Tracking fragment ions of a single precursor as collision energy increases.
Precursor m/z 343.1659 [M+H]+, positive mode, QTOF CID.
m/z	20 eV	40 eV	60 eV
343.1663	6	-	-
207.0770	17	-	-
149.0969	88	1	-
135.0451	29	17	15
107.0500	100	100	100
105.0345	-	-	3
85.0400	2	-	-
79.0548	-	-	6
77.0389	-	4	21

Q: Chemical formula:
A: C19H22N2O4
Q: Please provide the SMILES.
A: CC(C)Oc1ccc(CNC(=O)NCc2ccc3c(c2)OCO3)cc1
